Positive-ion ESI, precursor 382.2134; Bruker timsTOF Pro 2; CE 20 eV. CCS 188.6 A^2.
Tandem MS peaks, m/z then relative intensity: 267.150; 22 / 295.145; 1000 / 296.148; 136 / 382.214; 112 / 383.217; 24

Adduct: [M+H]+
Formula: C22H27N3O3
Fragments: 295.145 C18H19N2O2+
Neutral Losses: C4H9NO (morpholine) to 295.145
Groups: lactam; methoxy; tertiary amine; aniline nitrogen; benzene ring; morpholine
Smiles: COc1ccccc1N1CCC(Nc2ccccc2CN2CCOCC2)C1=O
